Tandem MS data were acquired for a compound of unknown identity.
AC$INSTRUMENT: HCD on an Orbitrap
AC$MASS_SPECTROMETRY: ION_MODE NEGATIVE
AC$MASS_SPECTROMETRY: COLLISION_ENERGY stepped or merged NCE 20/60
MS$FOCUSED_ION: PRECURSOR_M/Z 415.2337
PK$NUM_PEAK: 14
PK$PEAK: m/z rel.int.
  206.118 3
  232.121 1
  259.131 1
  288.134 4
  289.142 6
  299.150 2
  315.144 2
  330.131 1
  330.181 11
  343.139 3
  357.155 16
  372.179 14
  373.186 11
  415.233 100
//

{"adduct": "[M-H]-", "neutral_mass": "416.2424", "precursor_ion": "C22H31N4O4-", "fragments": "373.186 C19H25N4O4-; 372.179 C19H24N4O4-; 357.155 C18H21N4O4-", "neutral_losses": "C3H6 (propene) to 373.186", "formula": "C22H32N4O4", "rdbe": "9", "class": "Purines and purine derivatives", "groups": "carboxylic acid; imidazole; pyrimidine", "smiles": "CCCn1c(=O)c2[nH]c(C34CCC(CCC(=O)O)(CC3)CC4)nc2n(CCC)c1=O", "name": "Tonapofylline"}
